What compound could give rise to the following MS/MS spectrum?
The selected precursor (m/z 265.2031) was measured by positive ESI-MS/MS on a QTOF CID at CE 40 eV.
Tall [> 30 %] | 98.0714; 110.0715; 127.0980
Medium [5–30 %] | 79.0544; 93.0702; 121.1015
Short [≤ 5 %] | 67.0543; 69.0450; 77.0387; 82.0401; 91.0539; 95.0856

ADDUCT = [M+H]+
NEUTRAL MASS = 264.1950
PRECURSOR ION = C14H25N4O+
FORMULA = C14H24N4O
GROUPS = amide
SMILES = C(CC1CCCCC1)C(=O)NCCc1nncn1C
NAME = 3-cyclohexyl-N-[2-(4-methyl-4H-1,2,4-triazol-3-yl)ethyl]propanamide
